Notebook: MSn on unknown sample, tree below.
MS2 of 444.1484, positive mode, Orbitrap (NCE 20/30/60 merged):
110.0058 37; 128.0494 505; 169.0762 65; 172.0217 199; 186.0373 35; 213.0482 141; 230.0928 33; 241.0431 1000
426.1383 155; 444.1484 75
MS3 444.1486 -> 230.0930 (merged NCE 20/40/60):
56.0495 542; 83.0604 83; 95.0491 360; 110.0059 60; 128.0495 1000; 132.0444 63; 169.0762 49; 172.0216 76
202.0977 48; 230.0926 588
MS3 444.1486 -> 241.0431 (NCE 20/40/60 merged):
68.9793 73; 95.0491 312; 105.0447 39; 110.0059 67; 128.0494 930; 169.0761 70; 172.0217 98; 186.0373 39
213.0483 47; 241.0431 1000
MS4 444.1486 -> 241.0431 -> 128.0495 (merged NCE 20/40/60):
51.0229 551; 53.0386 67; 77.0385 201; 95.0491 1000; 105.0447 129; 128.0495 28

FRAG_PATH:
C24H22N5O2S+ -(C12H10N2S)-> C12H12N3O2+
C24H22N5O2S+ -(C11H13N3O)-> C13H9N2OS+
{"adduct": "[M+H]+", "formula": "C24H21N5O2S", "smiles": "Cc1nn(-c2ccccc2)c2sc(C(=O)Nc3c(C)n(C)n(-c4ccccc4)c3=O)cc12"}
